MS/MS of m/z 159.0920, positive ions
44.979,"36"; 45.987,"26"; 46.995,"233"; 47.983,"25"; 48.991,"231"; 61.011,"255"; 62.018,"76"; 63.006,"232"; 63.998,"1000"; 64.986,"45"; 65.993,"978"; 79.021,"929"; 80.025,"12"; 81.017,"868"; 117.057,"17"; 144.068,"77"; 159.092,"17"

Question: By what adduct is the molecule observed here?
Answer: [M]+
Question: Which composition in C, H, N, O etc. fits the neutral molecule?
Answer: C10H11N2+
Question: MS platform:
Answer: Orbitrap ID-X
Question: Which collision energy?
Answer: 60% (normalized)
